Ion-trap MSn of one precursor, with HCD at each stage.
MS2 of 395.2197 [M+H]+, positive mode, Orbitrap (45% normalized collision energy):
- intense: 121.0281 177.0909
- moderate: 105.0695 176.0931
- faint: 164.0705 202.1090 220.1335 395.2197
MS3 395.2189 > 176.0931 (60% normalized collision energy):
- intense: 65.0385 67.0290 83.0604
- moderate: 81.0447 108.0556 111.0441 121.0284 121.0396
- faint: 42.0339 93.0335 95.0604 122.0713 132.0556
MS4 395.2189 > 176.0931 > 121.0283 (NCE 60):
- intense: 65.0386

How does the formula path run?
C21H27N6O2+ -(C13H17NO2)-> C8H10N5+
formula: C21H26N6O2
smiles: CCCCOc1ccc(C(=O)NCCNc2cc(-n3ccnc3C)ncn2)cc1
